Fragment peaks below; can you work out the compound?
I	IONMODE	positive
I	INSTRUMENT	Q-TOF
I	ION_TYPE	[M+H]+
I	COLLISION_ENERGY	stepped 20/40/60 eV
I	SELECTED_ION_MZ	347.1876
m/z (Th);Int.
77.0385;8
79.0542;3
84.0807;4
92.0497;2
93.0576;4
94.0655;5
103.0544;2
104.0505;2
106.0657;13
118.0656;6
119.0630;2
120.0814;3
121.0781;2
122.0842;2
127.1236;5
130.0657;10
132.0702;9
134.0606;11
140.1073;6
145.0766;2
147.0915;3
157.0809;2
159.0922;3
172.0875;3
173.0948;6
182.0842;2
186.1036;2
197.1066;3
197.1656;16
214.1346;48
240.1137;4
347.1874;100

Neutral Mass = 346.1794
Precursor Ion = C21H23N4O+
Fragments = 214.1346 C13H16N3+, 134.0606 C8H8NO+, 106.0657 C7H8N+
Diagnostic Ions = 77.0385 = phenyl
Formula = C21H22N4O
Rdbe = 13
Groups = amide; benzene ring; pyridine; pyrazole
Smiles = Cc1ccc(CC(=O)Nc2c(C)c(C3CC3)nn2-c2ccccc2)cn1
